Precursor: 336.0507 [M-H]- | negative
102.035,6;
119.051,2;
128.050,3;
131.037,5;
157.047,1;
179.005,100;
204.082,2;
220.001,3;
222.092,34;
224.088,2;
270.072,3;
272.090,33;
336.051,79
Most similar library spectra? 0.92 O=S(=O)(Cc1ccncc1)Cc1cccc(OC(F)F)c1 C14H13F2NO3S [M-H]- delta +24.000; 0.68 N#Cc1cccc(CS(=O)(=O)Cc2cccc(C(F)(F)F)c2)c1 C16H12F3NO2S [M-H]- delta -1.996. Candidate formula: C16H13F2NO3S. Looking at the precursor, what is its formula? C16H12F2NO3S-. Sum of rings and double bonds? 10. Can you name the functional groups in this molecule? sulfone, nitrile, benzene ring. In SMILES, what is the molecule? N#Cc1cccc(CS(=O)(=O)Cc2cccc(OC(F)F)c2)c1. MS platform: Bruker timsTOF Pro 2. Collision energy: 20 eV. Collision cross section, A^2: 166.0.
